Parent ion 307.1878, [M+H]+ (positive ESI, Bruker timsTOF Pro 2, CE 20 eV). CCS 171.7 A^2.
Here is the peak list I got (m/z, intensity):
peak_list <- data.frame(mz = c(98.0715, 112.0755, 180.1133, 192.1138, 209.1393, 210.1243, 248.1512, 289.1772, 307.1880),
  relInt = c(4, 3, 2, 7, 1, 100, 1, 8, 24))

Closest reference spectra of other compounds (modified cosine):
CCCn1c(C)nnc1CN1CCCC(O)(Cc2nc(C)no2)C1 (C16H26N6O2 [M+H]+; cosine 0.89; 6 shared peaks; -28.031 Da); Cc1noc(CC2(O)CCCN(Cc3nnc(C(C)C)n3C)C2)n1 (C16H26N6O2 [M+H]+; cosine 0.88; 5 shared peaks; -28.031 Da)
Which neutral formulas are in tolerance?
C14H22N6O2 (+0.3 ppm), C14H30N2OS2 (+1.9 ppm), C19H24F2O (+3.3 ppm), C12H21F3N6 (+8.3 ppm); 19 CHNOPSFCl formulas within 10 ppm
Formula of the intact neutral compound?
C14H22N6O2
Determine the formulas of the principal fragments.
289.1772 C14H21N6O+; 210.1243 C10H16N3O2+; 192.1138 C10H14N3O+; 112.0755 C6H10NO+; 98.0715 C4H8N3+
Suggested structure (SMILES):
CCn1ncnc1CN1CCCC(O)(Cc2nc(C)no2)C1
What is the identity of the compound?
1-[(1-ethyl-1H-1,2,4-triazol-5-yl)methyl]-3-[(3-methyl-1,2,4-oxadiazol-5-yl)methyl]piperidin-3-ol
